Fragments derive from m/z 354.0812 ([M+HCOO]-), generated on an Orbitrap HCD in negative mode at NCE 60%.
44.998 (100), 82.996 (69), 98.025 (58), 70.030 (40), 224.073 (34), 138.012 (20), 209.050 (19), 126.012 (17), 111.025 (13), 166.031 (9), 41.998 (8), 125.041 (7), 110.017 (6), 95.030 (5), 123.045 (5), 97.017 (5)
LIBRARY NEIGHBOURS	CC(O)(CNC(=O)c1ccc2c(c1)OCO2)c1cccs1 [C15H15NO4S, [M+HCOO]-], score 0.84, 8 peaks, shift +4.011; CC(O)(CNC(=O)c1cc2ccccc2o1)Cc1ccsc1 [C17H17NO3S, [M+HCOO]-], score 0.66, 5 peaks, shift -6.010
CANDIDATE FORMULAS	C15H16FNO3S (-1.6 ppm), C12H14F3NO5 (+1.9 ppm), C9H16ClN5O5 (-3.2 ppm); 24 CHNOPSFCl formulas within 5 ppm
FORMULA	C15H16FNO3S
FRAGMENTS	224.073 C11H11FNO3-, 166.031 C8H5FNO2-, 138.012 C7H3FO2-, 111.025 C6H4FO-, 98.025 C4H4NO2-, 82.996 C4H3S-, 70.030 C3H4NO-, 41.998 CNO-
GROUPS	amide; alcohol; methoxy; benzene ring; thiophene; aryl fluoride
SMILES	COc1ccc(C(=O)NCC(C)(O)c2cccs2)cc1F
